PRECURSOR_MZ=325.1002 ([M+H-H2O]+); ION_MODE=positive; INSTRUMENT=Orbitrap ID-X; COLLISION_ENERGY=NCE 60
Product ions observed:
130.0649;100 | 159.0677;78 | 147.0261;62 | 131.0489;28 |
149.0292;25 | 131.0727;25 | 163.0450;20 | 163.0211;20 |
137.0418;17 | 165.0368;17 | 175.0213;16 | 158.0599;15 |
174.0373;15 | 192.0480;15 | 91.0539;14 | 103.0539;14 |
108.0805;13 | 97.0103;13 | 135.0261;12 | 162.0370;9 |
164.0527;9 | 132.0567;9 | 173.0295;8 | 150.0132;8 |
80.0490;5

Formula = C18H18N2O3S
Fragments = 163.0450 C9H9NS+; 159.0677 C10H9NO+; 147.0261 C9H7S+
Smiles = s1c(-c2ccco2)ccc1C(O)CNC(=O)Nc1ccccc1C
